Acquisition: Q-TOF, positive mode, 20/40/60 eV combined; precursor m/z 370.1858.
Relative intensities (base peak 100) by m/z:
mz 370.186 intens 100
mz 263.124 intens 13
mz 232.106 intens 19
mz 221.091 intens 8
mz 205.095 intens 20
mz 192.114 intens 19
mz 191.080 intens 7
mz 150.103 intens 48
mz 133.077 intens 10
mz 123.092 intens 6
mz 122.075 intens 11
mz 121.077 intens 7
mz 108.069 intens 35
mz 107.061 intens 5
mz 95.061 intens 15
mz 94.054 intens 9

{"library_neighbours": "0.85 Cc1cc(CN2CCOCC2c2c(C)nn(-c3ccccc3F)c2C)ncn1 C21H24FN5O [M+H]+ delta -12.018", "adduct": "[M+H]+", "neutral_mass": "369.1776", "candidate_formulas": "C17H22F3N5O (+2.4 ppm), C17H28ClN5S (+8.5 ppm), C19H25F2NO4 (+9.1 ppm), C16H30Cl2FN3O (+9.6 ppm); 49 CHNOPSFCl formulas within 10 ppm", "formula": "C17H22F3N5O", "fragments": "232.106 C10H13F3N3+, 221.091 C9H12F3N2O+, 205.095 C9H12F3N2+, 192.114 C10H14N3O+, 191.080 C8H10F3N2+, 123.092 C7H11N2+, 107.061 C6H7N2+, 95.061 C5H7N2+", "smiles": "Cc1ccnc(CN2CCOCC2c2c(C)nn(CC(F)(F)F)c2C)n1"}
